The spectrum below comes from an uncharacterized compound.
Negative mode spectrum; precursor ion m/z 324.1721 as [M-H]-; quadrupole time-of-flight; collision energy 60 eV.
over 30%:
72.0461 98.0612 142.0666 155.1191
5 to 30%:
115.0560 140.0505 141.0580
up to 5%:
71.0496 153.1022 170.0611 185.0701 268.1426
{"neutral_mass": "325.1790", "fragments": "155.1191 C8H15N2O-; 153.1022 C8H13N2O-; 142.0666 C10H8N-; 141.0580 C10H7N-; 140.0505 C10H6N-; 98.0612 C5H8NO-; 72.0461 C3H6NO-; 71.0496 C4H7O-", "formula": "C19H23N3O2", "rdbe": "10", "groups": "amide, benzene ring, piperidine", "smiles": "CCC(=O)NC1CCN(C(=O)c2ccc(-c3ccccc3)[nH]2)CC1", "name": "N-[1-(5-phenyl-1H-pyrrole-2-carbonyl)piperidin-4-yl]propanamide"}
